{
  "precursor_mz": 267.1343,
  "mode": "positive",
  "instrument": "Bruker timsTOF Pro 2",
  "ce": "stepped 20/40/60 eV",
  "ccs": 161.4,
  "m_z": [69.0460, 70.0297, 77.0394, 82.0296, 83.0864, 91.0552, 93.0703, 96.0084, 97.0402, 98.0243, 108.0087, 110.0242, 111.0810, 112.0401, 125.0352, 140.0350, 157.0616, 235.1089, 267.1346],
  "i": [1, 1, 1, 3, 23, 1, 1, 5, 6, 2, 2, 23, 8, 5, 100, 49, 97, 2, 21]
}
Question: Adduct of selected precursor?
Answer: [M+H]+
Question: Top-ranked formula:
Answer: C13H18N2O4
Question: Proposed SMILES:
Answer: COC(=O)c1ncoc1CNC(=O)CCCC1CC1
